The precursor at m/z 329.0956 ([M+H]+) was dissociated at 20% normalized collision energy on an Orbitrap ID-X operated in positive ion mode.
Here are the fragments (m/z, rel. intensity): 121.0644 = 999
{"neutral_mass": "328.0882", "formula": "C17H16N2O3S", "fragments": "121.0644 C8H9O+", "smiles": "COc1ccccc1CNC(=O)Cc1cc(-c2cccs2)on1"}
